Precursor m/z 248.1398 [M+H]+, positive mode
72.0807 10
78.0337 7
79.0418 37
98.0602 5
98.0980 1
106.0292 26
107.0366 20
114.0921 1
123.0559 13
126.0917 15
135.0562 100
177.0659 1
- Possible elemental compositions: C13H17N3O2 (+1.8 ppm), C10H18FN3O3 (-2.8 ppm), C11H22NO3P (-4.9 ppm); 6 CHNOPSFCl formulas within 10 ppm
- Molecular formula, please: C13H17N3O2
- Peak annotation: 135.0562 C7H7N2O+; 126.0917 C7H12NO+; 123.0559 C6H7N2O+; 107.0366 C6H5NO+; 106.0292 C6H4NO+; 79.0418 C5H5N+; 78.0337 C5H4N+; 72.0807 C4H10N+
- Neutral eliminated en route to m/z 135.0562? C6H11NO
- Report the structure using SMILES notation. C1CCN(C(=O)CCNC(=O)c2ccncc2)C1
- Instrument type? Bruker timsTOF Pro 2
- Collision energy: 40 eV
- CCS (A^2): 166.4
